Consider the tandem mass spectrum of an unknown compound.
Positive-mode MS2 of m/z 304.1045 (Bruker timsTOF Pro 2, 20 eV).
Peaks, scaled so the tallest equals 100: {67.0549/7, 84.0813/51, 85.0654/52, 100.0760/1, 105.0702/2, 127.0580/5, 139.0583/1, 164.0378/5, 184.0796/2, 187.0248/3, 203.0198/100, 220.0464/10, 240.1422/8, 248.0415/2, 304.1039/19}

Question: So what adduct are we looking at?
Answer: [M+H]+
Question: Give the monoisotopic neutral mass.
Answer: 303.0963
Question: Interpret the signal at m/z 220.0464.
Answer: C8H14NO2S2+
Question: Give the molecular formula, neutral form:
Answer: C13H21NO3S2
Question: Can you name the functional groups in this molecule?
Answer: sulfonamide; thiophene
Question: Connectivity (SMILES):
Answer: CC(C)(C)c1ccc(S(=O)(=O)NC2CCCOC2)s1
